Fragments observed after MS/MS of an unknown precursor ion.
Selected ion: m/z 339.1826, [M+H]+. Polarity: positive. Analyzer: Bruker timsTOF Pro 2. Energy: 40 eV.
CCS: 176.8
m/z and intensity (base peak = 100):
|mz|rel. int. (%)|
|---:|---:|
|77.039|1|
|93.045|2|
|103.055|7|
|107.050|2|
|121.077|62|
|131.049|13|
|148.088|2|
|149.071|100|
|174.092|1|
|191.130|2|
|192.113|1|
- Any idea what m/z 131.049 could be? C9H7O+
- Which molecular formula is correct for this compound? C19H22N4O2
- Which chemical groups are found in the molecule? amide; lactam; benzene ring; pyrimidine
- What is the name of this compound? 1-[3-(2-methylpyrimidin-4-yl)propanoyl]-7-phenyl-1,4-diazepan-5-one
- Structure, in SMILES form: C1CNC(=O)CC(c2ccccc2)N1C(=O)CCc1ccnc(C)n1
